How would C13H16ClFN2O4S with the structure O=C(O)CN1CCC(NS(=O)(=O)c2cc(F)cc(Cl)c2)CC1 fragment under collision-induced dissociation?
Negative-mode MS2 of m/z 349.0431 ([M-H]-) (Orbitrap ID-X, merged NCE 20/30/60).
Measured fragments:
{"peaks": [[63.9620,38],[64.9698,11],[128.9908,21],[144.0018,22],[192.9527,20],[207.9636,27],[241.0912,31],[247.9955,12],[269.0765,4],[305.0533,98],[349.0430,100]]}
